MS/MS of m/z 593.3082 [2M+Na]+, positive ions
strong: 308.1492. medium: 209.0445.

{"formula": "C15H19N5O", "precursor_ion": "C30H38N10NaO2+", "rdbe": "9", "smiles": "CC1CCN(C(=O)Nc2ccc(-n3cccn3)nc2)CC1", "instrument": "Bruker timsTOF Pro 2", "collision_energy": "20/40/60 eV combined", "ccs": "288.1"}
